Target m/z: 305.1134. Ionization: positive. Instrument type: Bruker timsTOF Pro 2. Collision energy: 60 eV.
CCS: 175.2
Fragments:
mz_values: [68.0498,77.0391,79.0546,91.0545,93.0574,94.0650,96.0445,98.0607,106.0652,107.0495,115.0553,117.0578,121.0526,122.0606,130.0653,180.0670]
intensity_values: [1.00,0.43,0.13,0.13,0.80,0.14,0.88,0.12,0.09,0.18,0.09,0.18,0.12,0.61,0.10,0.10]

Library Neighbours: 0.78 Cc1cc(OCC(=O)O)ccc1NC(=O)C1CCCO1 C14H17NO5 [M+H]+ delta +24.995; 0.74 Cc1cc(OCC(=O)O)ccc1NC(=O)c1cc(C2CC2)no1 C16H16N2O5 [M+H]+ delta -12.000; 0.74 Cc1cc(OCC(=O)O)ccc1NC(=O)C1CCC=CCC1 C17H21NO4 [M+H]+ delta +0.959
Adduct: [M+H]+
Neutral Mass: 304.1059
Formula: C15H16N2O5
Fragments: 122.0606 C7H8NO+, 96.0445 C5H6NO+, 93.0574 C6H7N+, 77.0391 C6H5+, 68.0498 C4H6N+
Name: 2-[4-(2,4-dimethyl-1,3-oxazole-5-amido)-3-methylphenoxy]acetic acid
Smiles: Cc1nc(C)c(C(=O)Nc2ccc(OCC(=O)O)cc2C)o1
